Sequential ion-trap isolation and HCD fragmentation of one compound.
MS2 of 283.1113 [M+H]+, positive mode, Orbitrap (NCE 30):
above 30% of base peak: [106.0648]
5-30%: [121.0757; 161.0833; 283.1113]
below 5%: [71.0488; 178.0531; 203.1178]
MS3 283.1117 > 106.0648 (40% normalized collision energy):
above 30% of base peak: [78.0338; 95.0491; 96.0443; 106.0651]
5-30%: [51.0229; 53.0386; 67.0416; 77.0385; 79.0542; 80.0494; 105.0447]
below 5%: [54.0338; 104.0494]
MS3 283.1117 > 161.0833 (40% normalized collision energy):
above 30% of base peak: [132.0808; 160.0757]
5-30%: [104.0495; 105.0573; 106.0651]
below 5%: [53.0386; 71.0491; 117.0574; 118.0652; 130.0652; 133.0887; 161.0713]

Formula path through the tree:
C13H19N2O3S+ -(C6H11NO3S)-> C7H8N+
C13H19N2O3S+ -(C3H8NO2S)-> C10H11NO+
What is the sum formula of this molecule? C13H18N2O3S
Resolved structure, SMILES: CC(NC(=O)C1(S(C)(=O)=O)CCC1)c1cccnc1
